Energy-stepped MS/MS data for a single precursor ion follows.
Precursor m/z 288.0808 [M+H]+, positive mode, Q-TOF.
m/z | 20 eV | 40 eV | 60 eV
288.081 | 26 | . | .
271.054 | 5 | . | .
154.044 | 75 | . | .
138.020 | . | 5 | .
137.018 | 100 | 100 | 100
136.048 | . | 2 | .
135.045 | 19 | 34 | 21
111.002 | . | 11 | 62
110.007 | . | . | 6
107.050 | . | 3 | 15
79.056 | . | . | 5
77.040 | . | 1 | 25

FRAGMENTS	154.044 C6H8N3S+, 137.018 C6H5N2S+, 135.045 C8H7O2+, 107.050 C7H7O+, 77.040 C6H5+
FORMULA	C14H13N3O2S
SMILES	Cc1ccc(C(=O)NCc2cn3ccsc3n2)c(O)c1
